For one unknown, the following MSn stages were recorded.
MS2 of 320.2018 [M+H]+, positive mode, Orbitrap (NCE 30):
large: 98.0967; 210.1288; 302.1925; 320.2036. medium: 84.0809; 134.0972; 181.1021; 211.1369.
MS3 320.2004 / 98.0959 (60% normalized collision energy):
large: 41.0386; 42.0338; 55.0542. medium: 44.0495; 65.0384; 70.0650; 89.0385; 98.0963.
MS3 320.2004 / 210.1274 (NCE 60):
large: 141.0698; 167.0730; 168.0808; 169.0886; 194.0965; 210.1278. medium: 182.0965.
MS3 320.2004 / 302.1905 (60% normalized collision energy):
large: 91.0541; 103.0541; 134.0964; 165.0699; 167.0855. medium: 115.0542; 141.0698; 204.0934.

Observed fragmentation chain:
C22H26NO+, minus C16H14O gives C6H12N+
C22H26NO+, minus C7H10O gives C15H16N+
C22H26NO+, minus H2O gives C22H24N+
- Which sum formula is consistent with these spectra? C22H25NO
- Give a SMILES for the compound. OC(CC#CCN1CCCCC1)(c1ccccc1)c1ccccc1
- State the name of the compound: 1,1-diphenyl-5-piperidin-1-ylpent-3-yn-1-ol
